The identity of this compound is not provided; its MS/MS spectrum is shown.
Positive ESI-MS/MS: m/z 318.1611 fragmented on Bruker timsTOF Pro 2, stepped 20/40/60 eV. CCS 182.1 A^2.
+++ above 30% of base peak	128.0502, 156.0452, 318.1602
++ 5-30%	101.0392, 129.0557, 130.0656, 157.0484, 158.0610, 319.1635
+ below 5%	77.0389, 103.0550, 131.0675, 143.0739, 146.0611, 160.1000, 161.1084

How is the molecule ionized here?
[M+H]+
What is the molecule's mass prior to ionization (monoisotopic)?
317.1528
Single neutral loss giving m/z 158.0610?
C10H12N2
Molecular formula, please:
C20H19N3O
What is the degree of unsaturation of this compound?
13
What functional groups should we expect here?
amide; aniline nitrogen; benzene ring; pyridine; piperazine
Proposed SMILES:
O=C(c1cncc2ccccc12)N1CCN(c2ccccc2)CC1
Name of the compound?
(isoquinolin-4-yl)(4-phenylpiperazin-1-yl)methanone
